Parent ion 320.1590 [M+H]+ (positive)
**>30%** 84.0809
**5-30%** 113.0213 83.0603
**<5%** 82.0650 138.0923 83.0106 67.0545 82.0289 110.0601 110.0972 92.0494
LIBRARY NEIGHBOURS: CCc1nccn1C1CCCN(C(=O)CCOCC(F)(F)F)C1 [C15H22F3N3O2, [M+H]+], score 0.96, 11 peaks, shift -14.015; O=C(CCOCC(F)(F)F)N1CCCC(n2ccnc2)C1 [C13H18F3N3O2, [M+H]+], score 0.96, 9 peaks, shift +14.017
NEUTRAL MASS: 319.1508
FORMULA: C14H20F3N3O2
PRECURSOR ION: C14H21F3N3O2+
FRAGMENTS: 113.0213 C3H4F3O+, 84.0809 C5H10N+, 83.0603 C4H7N2+, 83.0106 C2H2F3+, 82.0650 C5H8N+
DIAGNOSTIC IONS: 84.0809 = tetrahydropyridinium (piperidine type)
SMILES: Cc1nccn1C1CCCN(C(=O)CCOCC(F)(F)F)C1
INSTRUMENT: Bruker timsTOF Pro 2
COLLISION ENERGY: 60 eV
CCS: 164.5
